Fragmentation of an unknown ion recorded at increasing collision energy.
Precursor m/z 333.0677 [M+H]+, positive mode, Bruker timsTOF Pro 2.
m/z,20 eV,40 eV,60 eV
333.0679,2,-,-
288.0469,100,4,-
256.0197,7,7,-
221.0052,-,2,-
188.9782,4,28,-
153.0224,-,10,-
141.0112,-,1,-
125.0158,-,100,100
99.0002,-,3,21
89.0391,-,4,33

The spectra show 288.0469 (C12H15ClNO3S+) as the strongest signal at low energy, with 125.0158 (C7H6Cl+) taking its place at high energy.
Chemical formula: C13H17ClN2O4S. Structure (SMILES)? COC1CC(C(N)=O)N(S(=O)(=O)c2cccc(C)c2Cl)C1.
